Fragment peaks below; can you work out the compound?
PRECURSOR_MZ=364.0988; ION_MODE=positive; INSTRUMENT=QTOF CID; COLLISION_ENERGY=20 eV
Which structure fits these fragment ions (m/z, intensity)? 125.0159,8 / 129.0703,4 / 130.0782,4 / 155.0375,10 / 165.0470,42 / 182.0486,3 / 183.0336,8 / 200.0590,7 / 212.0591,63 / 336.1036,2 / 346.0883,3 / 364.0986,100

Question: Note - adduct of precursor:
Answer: [M+H]+
Question: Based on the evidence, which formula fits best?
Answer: C18H19Cl2N3O
Question: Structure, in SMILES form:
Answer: CC(C)c1ncc(Cl)c(C(=O)N2CC(Cc3ccccc3Cl)C2)n1
